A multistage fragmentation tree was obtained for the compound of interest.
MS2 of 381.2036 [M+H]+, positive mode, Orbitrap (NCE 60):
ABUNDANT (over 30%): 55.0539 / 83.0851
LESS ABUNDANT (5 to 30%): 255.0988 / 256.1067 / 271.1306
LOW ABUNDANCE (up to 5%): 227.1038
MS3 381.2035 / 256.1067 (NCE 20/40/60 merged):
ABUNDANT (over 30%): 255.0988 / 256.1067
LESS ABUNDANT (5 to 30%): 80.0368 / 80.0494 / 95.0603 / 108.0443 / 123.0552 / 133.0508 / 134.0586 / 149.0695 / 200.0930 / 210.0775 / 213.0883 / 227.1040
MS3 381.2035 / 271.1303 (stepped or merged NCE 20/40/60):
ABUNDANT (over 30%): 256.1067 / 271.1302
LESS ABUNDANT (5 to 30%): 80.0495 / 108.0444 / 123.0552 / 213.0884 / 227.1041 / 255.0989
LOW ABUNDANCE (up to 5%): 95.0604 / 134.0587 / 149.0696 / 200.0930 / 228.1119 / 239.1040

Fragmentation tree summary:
C20H25N6O2+, minus C8H13O gives C12H12N6O+
C20H25N6O2+, minus C7H10O gives C13H15N6O+
1. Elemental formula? C20H24N6O2
2. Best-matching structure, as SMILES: COc1ccc(Nc2ncnc3c2cnn3C)cc1NC(=O)C1CCCCC1
